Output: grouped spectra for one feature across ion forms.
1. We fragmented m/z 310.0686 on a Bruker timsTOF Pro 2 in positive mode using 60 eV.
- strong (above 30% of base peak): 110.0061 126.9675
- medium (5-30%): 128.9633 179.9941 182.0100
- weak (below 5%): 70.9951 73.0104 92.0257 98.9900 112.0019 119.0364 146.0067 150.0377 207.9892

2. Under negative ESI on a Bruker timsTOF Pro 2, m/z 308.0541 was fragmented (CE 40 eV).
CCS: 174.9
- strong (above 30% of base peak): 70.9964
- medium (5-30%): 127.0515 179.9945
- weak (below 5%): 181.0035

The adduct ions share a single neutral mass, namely 309.0613 from 310.0686 as [M+H]+, 309.0614 from 308.0541 as [M-H]-.
FORMULA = C13H15N3O2S2
FRAGMENTS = from the [M-H]- precursor, 179.9945 C8H6NS2-, 127.0515 C5H7N2O2-
SMILES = NC(=O)C(C)(C)NC(=O)c1sc(-c2ccsc2)nc1C
